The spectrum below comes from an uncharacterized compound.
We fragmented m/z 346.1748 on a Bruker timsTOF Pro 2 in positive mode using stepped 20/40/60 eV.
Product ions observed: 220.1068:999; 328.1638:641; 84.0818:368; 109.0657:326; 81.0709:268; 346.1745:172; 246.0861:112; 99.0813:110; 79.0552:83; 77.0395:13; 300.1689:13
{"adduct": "[M+H]+", "formula": "C16H22F3N3O2", "groups": "amide, alcohol, piperidine, pyrazole, trifluoromethyl", "smiles": "O=C(N1CCCC(n2ccc(C(F)(F)F)n2)C1)C1(O)CCCCC1"}
